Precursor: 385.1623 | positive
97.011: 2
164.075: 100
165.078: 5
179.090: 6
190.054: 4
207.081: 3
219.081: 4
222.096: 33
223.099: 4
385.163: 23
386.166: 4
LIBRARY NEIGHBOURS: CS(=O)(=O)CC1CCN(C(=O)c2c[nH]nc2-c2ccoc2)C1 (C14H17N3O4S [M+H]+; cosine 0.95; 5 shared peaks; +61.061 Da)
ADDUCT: [M+H]+
CANDIDATE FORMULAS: C18H28N2O3S2 (+2.3 ppm), C19H21FN6S (+4.6 ppm), C12H22F2N6O6 (-4.9 ppm), C18H21ClN8 (-7.2 ppm), C12H24F4N2O7 (+8.0 ppm); 105 CHNOPSFCl formulas within 10 ppm
FORMULA: C18H28N2O3S2
PRECURSOR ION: C18H29N2O3S2+
FRAGMENTS: 222.096 C12H16NOS+; 190.054 C7H12NO3S+; 179.090 C11H15S+; 164.075 C6H14NO2S+
SMILES: CC1CN(C(=O)NCC2(c3cccs3)CCCCC2)CCS(=O)(=O)C1
INSTRUMENT: Bruker timsTOF Pro 2
COLLISION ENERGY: 20 eV
CCS: 184.4
